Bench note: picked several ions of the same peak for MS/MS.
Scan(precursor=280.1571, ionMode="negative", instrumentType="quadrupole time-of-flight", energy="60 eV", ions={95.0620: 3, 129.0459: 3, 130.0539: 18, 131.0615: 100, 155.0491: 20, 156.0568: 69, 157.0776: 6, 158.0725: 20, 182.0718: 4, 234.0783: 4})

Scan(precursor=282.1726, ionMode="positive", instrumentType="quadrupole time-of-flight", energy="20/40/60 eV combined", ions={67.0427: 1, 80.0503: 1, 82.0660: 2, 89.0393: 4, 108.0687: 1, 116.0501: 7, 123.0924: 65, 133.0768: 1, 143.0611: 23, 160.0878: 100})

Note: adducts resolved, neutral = 281.1644 from 280.1571 as [M-H]-, 281.1653 from 282.1726 as [M+H]+.
Give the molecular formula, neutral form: C16H19N5
Identify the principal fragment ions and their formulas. from the [M-H]- precursor, 158.0725 C9H8N3-, 157.0776 C10H9N2-, 156.0568 C9H6N3-, 131.0615 C8H7N2-, 130.0539 C8H6N2-
Proposed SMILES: Cc1ccc2ncnc(NC(C)c3cn(C)nc3C)c2c1
